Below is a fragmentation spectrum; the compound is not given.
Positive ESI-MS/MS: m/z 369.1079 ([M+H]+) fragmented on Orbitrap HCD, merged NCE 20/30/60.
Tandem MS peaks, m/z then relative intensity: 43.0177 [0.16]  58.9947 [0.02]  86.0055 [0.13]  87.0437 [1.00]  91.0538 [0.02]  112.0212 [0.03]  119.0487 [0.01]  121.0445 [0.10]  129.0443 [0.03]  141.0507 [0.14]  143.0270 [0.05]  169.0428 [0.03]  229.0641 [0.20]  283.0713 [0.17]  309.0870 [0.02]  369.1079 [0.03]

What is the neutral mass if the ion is [M+H]+? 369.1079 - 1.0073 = 368.1006 Da.
Accurate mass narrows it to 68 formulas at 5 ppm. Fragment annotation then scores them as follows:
C17H18F2N2O3S 0.0 ppm, 100%
C16H20ClF3O4 +1.1 ppm, 90%
C11H20N4O8S +1.2 ppm, 95%
C15H20F3O5P +1.6 ppm, 90%
C17H18F2N2O3S explains m/z 121.0445 as C8H6F+, a fragment for which C11H20N4O8S has no subformula.
The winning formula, C17H18F2N2O3S, shows a 0.0 ppm deviation and RDBE 9.
Main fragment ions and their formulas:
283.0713 C13H13F2N2OS+, loss of C4H6O2
229.0641 C9H13N2O3S+, loss of C8H6F2
141.0507 C8H7F2+, loss of C9H12N2O3S
87.0437 C4H7O2+, loss of C13H12F2N2OS
43.0177 C2H3O+, loss of C15H16F2N2O2S
It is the C17H18F2N2O3S compound drawn as CC(c1cc(F)ccc1F)N(C)C(=O)c1cnc(C2(C)OCCO2)s1.
